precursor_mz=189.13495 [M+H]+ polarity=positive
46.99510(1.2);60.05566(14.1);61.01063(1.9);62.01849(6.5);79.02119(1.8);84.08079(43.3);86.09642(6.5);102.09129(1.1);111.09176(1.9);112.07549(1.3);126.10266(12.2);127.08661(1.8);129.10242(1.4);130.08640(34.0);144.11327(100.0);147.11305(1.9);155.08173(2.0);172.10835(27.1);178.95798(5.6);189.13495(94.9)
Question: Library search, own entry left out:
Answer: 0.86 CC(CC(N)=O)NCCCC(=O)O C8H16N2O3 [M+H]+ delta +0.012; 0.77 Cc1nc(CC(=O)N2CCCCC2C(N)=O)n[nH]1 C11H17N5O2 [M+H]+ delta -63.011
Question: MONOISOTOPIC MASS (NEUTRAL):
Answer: 188.1273
Question: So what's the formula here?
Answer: C7H16N4O2
Question: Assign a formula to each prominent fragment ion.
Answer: 172.10835 C7H14N3O2+; 144.11327 C6H14N3O+; 130.08640 C6H12NO2+; 126.10266 C6H12N3+; 86.09642 C5H12N+; 84.08079 C5H10N+; 60.05566 CH6N3+
Question: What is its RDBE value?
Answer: 2
Question: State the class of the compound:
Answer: Carboxylic acids and derivatives / Amino acids, peptides, and analogues
Question: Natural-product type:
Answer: Amino acids and Peptides > Small peptides
Question: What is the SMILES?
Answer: NC(N)=NCCCCC(N)C(=O)O
Question: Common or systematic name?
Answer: L-Homoarginine
Question: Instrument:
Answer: Orbitrap ID-X
Question: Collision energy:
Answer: NCE 20%
